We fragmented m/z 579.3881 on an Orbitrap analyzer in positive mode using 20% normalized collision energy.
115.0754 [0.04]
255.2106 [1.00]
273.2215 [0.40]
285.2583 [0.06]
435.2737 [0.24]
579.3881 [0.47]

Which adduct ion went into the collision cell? [M+H]+. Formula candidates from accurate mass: C34H53ClF2N2O (-1.1 ppm), C33H54O8 (-1.8 ppm), C25H46F4N10O (+2.8 ppm), C32H52F2N4OS (-3.7 ppm), C26H52ClFN8O3 (-4.6 ppm); 82 CHNOPSFCl formulas within 5 ppm. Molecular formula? C33H54O8. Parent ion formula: C33H55O8+. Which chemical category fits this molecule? Steroids and steroid derivatives. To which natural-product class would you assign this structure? Terpenoids > Steroids. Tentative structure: CC1CCC2(OC1)OC1CC3C4CCC5CC(OC6OC(CO)C(O)C(O)C6O)CCC5(C)C4CCC3(C)C1C2C. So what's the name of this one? TIMOSAPONIN A1.
